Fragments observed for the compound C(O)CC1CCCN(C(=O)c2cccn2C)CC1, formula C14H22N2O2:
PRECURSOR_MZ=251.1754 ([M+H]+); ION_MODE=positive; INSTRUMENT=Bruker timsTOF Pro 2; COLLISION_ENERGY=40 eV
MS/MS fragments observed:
Dominant [30-100%]: [108.0449 [C6H6NO+]]
Intermediate [5-30%]: [67.0544 [C5H7+], 80.0495 [C5H6N+], 81.0699 [C6H9+]]
Minor [0-5%]: [70.0654 [C4H8N+], 79.0543 [C6H7+], 84.0807 [C5H10N+], 96.0809 [C6H10N+], 109.1016 [C8H13+], 110.0973 [C7H12N+], 124.1130 [C8H14N+]]
CCS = 156.2
